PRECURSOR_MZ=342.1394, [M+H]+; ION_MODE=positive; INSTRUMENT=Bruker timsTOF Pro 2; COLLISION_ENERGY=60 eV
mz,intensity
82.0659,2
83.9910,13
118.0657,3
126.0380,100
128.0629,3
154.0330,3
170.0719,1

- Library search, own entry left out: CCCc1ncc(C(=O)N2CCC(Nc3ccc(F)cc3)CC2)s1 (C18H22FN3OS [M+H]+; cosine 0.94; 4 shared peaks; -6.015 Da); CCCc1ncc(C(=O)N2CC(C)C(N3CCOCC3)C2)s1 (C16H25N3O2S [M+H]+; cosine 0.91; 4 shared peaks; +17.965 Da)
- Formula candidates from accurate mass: C12H22F2N3O4P (+1.5 ppm), C17H19N5OS (+3.2 ppm), C9H20F5N5OS (+3.7 ppm), C16H21ClFN3O2 (+4.4 ppm); 54 CHNOPSFCl formulas within 10 ppm
- What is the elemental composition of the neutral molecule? C17H19N5OS
- Precursor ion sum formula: C17H20N5OS+
- Can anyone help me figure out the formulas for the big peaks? 154.0330 C7H8NOS+, 126.0380 C6H8NS+, 83.9910 C3H2NS+
- Proposed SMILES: CCCc1ncc(C(=O)NCc2ccccc2Cn2cncn2)s1
